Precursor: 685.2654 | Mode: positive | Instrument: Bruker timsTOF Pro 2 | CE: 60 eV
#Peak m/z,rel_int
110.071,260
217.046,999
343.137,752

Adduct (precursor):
[2M+H]+
Formula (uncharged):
C18H16F2N4O
Identify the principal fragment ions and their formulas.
343.137 C18H17F2N4O+; 217.046 C13H7F2O+; 110.071 C5H8N3+
Any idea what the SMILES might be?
Cc1nnc(CNC(=O)c2ccc(-c3ccc(F)cc3)cc2F)n1C
Q: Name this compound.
N-[(4,5-dimethyl-4H-1,2,4-triazol-3-yl)methyl]-3,4'-difluoro-[1,1'-biphenyl]-4-carboxamide
